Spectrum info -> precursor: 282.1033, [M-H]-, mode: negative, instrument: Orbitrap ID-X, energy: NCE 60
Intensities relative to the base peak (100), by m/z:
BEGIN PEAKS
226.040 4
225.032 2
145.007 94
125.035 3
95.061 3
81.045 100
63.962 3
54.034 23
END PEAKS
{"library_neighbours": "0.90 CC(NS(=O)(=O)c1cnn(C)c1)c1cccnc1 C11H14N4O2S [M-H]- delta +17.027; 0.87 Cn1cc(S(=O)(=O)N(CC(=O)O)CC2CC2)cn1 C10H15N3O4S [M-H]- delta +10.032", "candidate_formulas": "C11H14F5N3 (-0.7 ppm), C11H17N5O2S (+1.0 ppm), C10H19ClFN3O3 (+2.4 ppm); 11 CHNOPSFCl formulas within 5 ppm", "formula": "C11H17N5O2S", "fragments": "226.040 C7H8N5O2S-; 145.007 C4H5N2O2S-; 81.045 C4H5N2-", "smiles": "Cn1nccc1S(=O)(=O)Nc1cnn(C(C)(C)C)c1"}
